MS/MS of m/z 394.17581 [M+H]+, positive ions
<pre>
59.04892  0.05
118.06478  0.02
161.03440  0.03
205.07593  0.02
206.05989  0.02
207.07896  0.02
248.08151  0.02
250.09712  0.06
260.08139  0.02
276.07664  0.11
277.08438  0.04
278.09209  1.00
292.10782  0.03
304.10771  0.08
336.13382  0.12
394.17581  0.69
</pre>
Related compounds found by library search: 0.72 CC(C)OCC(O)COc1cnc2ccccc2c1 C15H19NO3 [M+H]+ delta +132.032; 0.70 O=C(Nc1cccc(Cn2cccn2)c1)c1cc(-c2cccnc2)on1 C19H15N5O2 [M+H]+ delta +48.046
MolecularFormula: C22H23N3O4
Precursor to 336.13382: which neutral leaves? C3H6O
What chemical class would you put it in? Diazanaphthalenes / Benzodiazines
Putative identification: Erlotinib
Give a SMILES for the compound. c1(OCCOC)cc2c(Nc3cccc(C#C)c3)ncnc2cc1OCCOC
Instrument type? Orbitrap ID-X
CE: NCE 20/45/60 merged
